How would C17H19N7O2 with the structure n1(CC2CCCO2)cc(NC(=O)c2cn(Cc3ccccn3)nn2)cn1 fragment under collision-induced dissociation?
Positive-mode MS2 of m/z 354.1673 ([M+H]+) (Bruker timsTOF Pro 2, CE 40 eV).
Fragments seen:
++ (5-30%): 119.0605,131.0609,150.0571,163.0620,219.1243
+++ (30-100%): 92.0499,121.0764,159.0558
